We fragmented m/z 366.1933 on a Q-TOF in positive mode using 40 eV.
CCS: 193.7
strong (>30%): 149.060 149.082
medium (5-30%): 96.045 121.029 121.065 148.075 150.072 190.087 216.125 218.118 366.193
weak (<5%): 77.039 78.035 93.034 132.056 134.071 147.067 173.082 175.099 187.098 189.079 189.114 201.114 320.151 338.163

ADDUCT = [M+H]+
FORMULA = C20H23N5O2
SMILES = CCOc1cccc(C(=O)N2CCC(Nc3ccc4nc(C)cn4n3)C2)c1
